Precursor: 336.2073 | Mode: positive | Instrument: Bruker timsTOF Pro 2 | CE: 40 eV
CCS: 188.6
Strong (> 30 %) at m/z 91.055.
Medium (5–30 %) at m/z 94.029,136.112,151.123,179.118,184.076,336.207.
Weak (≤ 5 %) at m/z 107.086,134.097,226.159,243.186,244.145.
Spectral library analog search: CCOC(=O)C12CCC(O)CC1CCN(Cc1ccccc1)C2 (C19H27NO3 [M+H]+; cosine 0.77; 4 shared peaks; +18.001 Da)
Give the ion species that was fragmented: [M+H]+
Uncharged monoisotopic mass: 335.1998
Which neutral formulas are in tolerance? C13H27ClFN7 (-0.1 ppm), C21H25N3O (+0.8 ppm), C15H30ClN3O3 (+7.3 ppm), C16H31FNO3P (-7.6 ppm); 20 CHNOPSFCl formulas within 10 ppm
What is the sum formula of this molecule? C21H25N3O
Major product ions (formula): 184.076 C12H10NO+, 179.118 C10H15N2O+, 91.055 C7H7+
Top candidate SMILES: O=C(c1cc[nH]c1)N1CC2CCC1C1CN(Cc3ccccc3)CC21
